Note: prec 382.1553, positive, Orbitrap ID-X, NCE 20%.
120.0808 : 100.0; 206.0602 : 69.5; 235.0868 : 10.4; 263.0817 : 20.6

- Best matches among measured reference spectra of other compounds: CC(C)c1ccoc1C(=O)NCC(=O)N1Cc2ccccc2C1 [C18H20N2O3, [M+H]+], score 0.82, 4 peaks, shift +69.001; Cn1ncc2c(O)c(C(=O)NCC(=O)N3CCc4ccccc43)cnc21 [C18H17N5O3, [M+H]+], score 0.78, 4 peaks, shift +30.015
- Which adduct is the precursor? [M+H]+
- Provide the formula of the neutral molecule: C24H19N3O2
- Peak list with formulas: 263.0817 C16H11N2O2+, 235.0868 C15H11N2O+, 206.0602 C14H8NO+, 120.0808 C8H10N+
- Suggested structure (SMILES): N#Cc1ccccc1-c1ccccc1C(=O)NCC(=O)N1CCc2ccccc21
